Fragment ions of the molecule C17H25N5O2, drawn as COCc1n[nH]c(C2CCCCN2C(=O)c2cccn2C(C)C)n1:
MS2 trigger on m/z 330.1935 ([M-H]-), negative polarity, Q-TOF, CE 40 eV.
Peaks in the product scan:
{"peakList": [[330.1934,11,"C17H24N5O2-"],[221.1043,9,"C10H13N4O2-"],[195.1249,28,"C9H15N4O-"],[178.0984,100,"C9H12N3O-"],[151.0877,9,"C8H11N2O-"],[151.0748,7],[148.0873,7,"C8H10N3-"],[109.0400,34,"C5H5N2O-"]]}
CCS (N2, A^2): 179.8
